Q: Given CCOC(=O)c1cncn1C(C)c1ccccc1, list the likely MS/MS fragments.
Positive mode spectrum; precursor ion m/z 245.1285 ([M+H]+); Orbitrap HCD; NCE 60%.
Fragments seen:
msms = {67.0291: 2, 68.0131: 4, 77.0387: 3, 79.0543: 15, 95.0242: 81, 103.0544: 11, 105.0701: 60, 113.0347: 100}
